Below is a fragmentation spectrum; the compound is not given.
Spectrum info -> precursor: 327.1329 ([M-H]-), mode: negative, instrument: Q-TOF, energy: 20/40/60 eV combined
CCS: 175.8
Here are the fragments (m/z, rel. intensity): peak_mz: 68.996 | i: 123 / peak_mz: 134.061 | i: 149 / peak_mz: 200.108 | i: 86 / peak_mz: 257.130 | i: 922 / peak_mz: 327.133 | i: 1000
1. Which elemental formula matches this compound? C16H19F3N2O2
2. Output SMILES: CNC(=O)c1cccc(C(=O)NC2(C(F)(F)F)CCCCC2)c1
